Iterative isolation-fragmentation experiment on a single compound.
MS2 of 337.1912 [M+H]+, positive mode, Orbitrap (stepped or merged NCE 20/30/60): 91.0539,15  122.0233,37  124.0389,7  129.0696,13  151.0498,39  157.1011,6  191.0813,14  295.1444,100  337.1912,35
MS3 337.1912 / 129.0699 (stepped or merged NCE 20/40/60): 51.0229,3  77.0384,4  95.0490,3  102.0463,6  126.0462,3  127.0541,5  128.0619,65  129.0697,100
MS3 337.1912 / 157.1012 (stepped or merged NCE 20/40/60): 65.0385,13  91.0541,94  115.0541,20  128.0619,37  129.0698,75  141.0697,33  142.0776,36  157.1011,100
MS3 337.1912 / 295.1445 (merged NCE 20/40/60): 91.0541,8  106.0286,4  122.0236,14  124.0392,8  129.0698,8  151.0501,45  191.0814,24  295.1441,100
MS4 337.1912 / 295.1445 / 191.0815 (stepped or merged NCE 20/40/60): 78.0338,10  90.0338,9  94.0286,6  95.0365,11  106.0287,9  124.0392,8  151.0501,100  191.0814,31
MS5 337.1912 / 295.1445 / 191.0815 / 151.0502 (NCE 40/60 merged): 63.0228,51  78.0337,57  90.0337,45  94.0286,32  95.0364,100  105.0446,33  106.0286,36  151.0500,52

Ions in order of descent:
C21H25N2O2+, minus C11H16N2O2 gives C10H9+
C21H25N2O2+, minus C9H12N2O2 gives C12H13+
C21H25N2O2+, minus C3H6 gives C18H19N2O2+, minus C8H8 gives C10H11N2O2+, minus C3H4 gives C7H7N2O2+
Empirical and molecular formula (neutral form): C21H24N2O2. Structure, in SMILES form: CC(C)Oc1ccc(C(=O)N2CC3(CC(c4ccccc4)C3)C2)cn1. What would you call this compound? 6-phenyl-2-[6-(propan-2-yloxy)pyridine-3-carbonyl]-2-azaspiro[3.3]heptane.
